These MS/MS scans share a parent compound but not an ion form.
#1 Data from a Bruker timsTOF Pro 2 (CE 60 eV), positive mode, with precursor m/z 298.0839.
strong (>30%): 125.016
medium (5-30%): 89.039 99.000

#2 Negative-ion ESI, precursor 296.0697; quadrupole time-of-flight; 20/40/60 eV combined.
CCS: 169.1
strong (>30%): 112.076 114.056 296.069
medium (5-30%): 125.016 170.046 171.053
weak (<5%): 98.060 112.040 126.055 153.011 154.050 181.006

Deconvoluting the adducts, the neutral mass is 297.0766 from 298.0839 as [M+H]+; 297.0770 from 296.0697 as [M-H]-.
Formula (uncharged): C14H16ClNO4. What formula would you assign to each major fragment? from the [M-H]- precursor, 171.053 C7H9NO4-, 170.046 C7H8NO4-, 125.016 C7H6Cl-, 114.056 C5H8NO2-, 112.076 C6H10NO-. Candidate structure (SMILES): O=C(O)C1CCCN1C(=O)COCc1ccccc1Cl.
